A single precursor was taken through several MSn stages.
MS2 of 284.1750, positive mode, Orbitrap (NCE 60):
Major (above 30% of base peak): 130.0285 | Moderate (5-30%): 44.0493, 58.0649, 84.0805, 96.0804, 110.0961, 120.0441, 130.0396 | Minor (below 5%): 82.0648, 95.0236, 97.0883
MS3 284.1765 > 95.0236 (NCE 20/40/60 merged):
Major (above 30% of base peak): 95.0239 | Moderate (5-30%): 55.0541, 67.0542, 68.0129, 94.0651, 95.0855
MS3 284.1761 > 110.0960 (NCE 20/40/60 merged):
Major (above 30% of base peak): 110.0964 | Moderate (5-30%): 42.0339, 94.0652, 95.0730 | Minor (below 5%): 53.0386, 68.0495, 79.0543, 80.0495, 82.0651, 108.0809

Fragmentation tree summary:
C17H22N3O+ -(C10H10N2O)-> C7H12N+
{"adduct": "[M+H]+", "formula": "C17H21N3O", "smiles": "CN1CCCC2CN(C(=O)c3cccc(C#N)c3)CCC21"}
